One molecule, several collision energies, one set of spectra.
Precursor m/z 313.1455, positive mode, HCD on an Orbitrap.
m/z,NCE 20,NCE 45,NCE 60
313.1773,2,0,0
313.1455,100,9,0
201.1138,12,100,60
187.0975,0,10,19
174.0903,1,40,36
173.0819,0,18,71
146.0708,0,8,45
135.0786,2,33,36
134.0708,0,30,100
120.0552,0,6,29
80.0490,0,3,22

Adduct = [M+H]+
Formula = C17H17FN4O
Smiles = c1(OCCNc2nccn3nc(C4CC4)cc23)ccc(F)cc1
